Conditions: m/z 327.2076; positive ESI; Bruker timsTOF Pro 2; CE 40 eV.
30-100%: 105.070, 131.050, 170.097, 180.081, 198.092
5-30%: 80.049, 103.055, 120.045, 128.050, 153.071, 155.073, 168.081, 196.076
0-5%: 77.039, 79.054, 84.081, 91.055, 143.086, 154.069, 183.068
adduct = [M+H]+
formula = C20H26N2O2
smiles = C1CC(OCC)CCN1C(=O)c1cccn1CCc1ccccc1
